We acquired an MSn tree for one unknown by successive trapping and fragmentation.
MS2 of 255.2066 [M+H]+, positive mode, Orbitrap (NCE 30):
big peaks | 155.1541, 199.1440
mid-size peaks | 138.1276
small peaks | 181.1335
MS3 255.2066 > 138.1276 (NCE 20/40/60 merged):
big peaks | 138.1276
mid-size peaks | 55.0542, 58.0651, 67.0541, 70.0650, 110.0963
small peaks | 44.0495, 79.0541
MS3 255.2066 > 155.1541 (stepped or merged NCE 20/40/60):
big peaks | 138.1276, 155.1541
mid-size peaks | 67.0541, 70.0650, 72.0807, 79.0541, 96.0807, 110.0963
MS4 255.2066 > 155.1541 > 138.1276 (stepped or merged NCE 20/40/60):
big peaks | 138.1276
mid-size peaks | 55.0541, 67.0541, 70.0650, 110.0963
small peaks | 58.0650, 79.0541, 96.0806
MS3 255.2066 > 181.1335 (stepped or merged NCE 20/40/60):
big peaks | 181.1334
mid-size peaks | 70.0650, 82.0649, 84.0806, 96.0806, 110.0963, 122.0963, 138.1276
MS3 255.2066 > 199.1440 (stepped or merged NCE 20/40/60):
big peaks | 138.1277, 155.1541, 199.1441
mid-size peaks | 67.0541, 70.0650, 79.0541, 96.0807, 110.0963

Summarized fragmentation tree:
C14H27N2O2+ -(C5H11NO2)-> C9H16N+
C14H27N2O2+ -(C5H8O2)-> C9H19N2+ -(H3N)-> C9H16N+
C14H27N2O2+ -(C4H10O)-> C10H17N2O+
C14H27N2O2+ -(C4H8)-> C10H19N2O2+
Q: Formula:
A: C14H26N2O2
Q: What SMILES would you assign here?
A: CC(C)(C)OC(=O)N1CCCCC12CCCNC2
